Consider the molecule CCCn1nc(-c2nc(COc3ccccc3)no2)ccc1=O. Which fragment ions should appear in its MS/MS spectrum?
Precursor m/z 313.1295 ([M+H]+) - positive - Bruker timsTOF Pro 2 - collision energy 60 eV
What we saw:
Peak m/z	77.0386	79.0546	80.0131	95.0133	95.0241	97.0394	104.0498	119.0607	120.0447	123.0193	132.0450	133.0530
Height	100	7	6	5	13	5	11	7	6	13	9	5
label	C6H5+	C6H7+	C4H2NO+	-	C4H3N2O+	C4H5N2O+	-	C7H7N2+	C7H6NO+	-	-	C6H5N4+
Collision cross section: 184.2
